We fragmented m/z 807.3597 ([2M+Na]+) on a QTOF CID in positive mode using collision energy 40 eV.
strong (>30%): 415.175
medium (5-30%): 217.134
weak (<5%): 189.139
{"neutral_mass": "392.1848", "formula": "C22H24N4O3", "fragments": "415.175 C22H24N4NaO3+; 217.134 C13H17N2O+", "smiles": "COc1ccc(-c2nc(CN(C)C3CCN(Cc4ccccc4)C3=O)no2)cc1"}
